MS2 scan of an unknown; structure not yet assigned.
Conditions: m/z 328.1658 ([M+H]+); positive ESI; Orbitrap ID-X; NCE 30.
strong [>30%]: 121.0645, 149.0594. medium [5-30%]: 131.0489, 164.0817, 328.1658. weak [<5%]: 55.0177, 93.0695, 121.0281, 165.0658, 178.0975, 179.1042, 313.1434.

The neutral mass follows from [M+H]+ as 328.1658 - 1.0073 = 327.1585 Da.
A 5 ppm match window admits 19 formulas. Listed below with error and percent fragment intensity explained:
C18H21N3O3 +0.7 ppm, 99%
C15H22FN3O4 -2.8 ppm, 99%
C13H22ClN7O +3.3 ppm, 99%
Candidate C18H21N3O3 preferred (+0.7 ppm, RDBE 10); candidates such as C15H22FN3O4 achieve the same coverage only with more heteroatom kinds.
Fragment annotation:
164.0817 C8H10N3O+, loss of C10H12O2
149.0594 C9H9O2+, loss of C9H13N3O
131.0489 C9H7O+, loss of C9H15N3O2
121.0645 C8H9O+, loss of C10H13N3O2
121.0281 C7H5O2+, loss of C11H17N3O
Portions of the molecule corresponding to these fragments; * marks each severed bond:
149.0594 *C(=O)c1ccccc1OCC
121.0645 *c1ccccc1OCC
121.0281 *Oc1ccccc1C(*)=O
Hence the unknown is CCOc1ccccc1C(=O)N1CCN(C)c2nc(OC)ccc21, corresponding to C18H21N3O3.
